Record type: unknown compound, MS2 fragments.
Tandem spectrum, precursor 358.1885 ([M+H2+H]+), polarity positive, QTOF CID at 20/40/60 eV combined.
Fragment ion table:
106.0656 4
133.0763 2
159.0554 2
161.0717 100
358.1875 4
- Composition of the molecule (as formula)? C18H21N5O3
- Known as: N-[(3S,4S)-4-[(1-ethyl-1H-pyrazol-4-yl)oxy]oxolan-3-yl]-5-methylpyrazolo[1,5-a]pyridine-3-carboxamide
- Translate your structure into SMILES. CCn1cc(OC2COCC2NC(=O)c2cnn3ccc(C)cc23)cn1
